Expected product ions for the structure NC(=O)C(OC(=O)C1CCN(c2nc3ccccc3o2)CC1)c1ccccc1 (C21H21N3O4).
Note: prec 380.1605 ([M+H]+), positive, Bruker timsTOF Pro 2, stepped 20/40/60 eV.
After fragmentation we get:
- over 30%: 106.065 147.056 201.103 247.108 380.162
- 5 to 30%: 173.071 229.098 335.140
Collision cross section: 185.8
